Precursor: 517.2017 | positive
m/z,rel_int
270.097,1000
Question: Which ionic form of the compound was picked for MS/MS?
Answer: [2M+Na]+
Question: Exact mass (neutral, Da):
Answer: 247.1069
Question: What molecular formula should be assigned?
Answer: C11H13N5O2
Question: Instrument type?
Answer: Bruker timsTOF Pro 2
Question: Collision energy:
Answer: 20 eV
Question: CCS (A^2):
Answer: 196.2
